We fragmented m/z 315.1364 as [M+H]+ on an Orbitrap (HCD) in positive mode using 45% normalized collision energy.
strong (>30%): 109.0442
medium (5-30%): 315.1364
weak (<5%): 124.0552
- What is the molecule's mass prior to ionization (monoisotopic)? 314.1291
- What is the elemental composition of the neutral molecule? C15H15FN6O
- Which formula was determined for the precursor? C15H16FN6O+
- Report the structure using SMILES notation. Fc1ccc(Cn2nnc3c(N4CCOCC4)ncnc32)cc1
